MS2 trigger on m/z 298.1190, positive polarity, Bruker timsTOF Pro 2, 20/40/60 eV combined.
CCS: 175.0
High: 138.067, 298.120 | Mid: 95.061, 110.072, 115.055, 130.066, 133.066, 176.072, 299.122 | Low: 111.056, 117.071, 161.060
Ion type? [M+H]+. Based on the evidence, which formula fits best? C16H15N3O3. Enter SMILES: c1nc(C)cc(C(=O)NC2CC(C(=O)O)c3ccccc32)n1. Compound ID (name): 3-(6-methylpyrimidine-4-amido)-2,3-dihydro-1H-indene-1-carboxylic acid.
